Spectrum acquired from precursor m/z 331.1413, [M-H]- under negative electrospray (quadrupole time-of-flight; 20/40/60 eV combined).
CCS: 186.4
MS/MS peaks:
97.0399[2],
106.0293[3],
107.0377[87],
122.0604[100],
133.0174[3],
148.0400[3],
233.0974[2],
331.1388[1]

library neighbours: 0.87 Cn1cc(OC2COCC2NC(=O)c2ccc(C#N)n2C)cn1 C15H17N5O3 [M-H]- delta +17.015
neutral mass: 332.1485
candidate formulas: C15H28Cl2F2O (+0.1 ppm), C16H20N4O4 (+0.4 ppm), C12H25FO9 (+1.0 ppm), C16H28O3S2 (+1.8 ppm), C12H16N10O2 (+8.4 ppm); 50 CHNOPSFCl formulas within 10 ppm
formula: C16H20N4O4
groups: amide; methoxy; pyridine; pyrazole
name: 2-(2-methoxypyridin-4-yl)-N-[(3S,4S)-4-[(1-methyl-1H-pyrazol-4-yl)oxy]oxolan-3-yl]acetamide
smiles: COc1cc(CC(=O)NC2COCC2Oc2cnn(C)c2)ccn1
